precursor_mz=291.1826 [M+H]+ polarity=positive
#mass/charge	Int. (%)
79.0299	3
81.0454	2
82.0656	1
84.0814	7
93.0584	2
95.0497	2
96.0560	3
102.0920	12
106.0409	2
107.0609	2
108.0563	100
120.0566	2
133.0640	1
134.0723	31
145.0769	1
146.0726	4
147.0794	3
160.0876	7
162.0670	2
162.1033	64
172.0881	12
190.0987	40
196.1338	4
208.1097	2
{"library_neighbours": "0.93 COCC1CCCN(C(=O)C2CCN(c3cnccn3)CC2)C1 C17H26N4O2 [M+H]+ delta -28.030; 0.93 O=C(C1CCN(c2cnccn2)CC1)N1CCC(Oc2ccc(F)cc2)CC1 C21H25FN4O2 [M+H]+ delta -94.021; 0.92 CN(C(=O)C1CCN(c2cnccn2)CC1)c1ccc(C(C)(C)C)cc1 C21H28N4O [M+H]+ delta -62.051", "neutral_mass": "290.1743", "formula": "C15H22N4O2", "fragments": "190.0987 C10H12N3O+, 172.0881 C10H10N3+, 162.1033 C9H12N3+, 134.0723 C7H8N3+, 108.0563 C5H6N3+", "diagnostic_ions": "84.0814 = tetrahydropyridinium (piperidine type)", "groups": "amide; alcohol; piperidine; pyrrolidine", "smiles": "O=C(C1CCN(c2cnccn2)CC1)N1CCCC1CO", "name": "[(2R)-1-[1-(pyrazin-2-yl)piperidine-4-carbonyl]pyrrolidin-2-yl]methanol", "instrument": "Bruker timsTOF Pro 2", "collision_energy": "40 eV", "ccs": "166.7"}
